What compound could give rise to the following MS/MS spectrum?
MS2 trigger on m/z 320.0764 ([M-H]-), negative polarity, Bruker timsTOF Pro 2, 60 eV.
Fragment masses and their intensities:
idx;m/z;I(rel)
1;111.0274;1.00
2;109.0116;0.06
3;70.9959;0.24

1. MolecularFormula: C16H16FNO3S
2. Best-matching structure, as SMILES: Cc1cc(C)c(C(=O)NCC(C(=O)O)c2ccc(F)cc2)s1
3. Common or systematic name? 3-[(3,5-dimethylthiophen-2-yl)formamido]-2-(4-fluorophenyl)propanoic acid
